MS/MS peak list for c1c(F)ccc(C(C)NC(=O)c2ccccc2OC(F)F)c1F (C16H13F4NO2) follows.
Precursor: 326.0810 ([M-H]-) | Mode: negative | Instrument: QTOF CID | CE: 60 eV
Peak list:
picco 73.0094: 7
picco 90.0354: 6 "C6H4N-"
picco 91.0195: 3 "C6H3O-"
picco 92.0261: 3 "C6H4O-"
picco 92.0291: 2
picco 93.0155: 47
picco 93.0351: 40 "C6H5O-"
picco 113.0211: 14 "C6H3F2-"
picco 118.0301: 100 "C7H4NO-"
picco 119.0511: 10
picco 136.0203: 6 "C7H3FNO-"
picco 139.0194: 4
picco 162.0353: 9
picco 162.0543: 3
picco 238.0664: 12 "C15H9FNO-"
picco 241.0537: 2 "C14H8FNO2-"
